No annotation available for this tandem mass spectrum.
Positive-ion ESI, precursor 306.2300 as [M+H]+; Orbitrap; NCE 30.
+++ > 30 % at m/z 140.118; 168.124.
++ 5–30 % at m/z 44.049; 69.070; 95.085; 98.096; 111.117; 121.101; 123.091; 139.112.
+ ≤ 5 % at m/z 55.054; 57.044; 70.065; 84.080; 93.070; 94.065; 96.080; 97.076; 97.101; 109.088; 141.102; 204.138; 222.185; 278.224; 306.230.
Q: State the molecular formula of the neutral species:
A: C16H27N5O
Q: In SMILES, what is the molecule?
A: CC1CCCCC1CC(=O)N1CCCC(Cc2nn[nH]n2)C1
